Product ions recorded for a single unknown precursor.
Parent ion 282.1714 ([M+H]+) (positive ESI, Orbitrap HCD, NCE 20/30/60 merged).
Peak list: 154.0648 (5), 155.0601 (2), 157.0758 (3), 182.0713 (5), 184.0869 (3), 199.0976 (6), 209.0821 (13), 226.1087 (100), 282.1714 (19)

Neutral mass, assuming [M+H]+: 282.1714 - 1.0073 = 281.1641 Da.
5 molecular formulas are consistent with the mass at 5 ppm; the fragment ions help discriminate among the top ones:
C16H19N5 +0.3 ppm, 100%
C12H24FNO5 +1.0 ppm, 86%
C13H28FNS2 -2.1 ppm, 72%
Looks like C16H19N5 is the answer: fragments fit, +0.3 ppm, RDBE 10.
Given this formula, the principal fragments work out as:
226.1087 C12H12N5+, loss of butene (C4H8)
209.0821 C12H9N4+, loss of C4H11N
Output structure c1(N)ncnc2c1c(-c1ccc(C)cc1)nn2C(C)(C)C, formula C16H19N5.
Compound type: Azoles / Pyrazoles
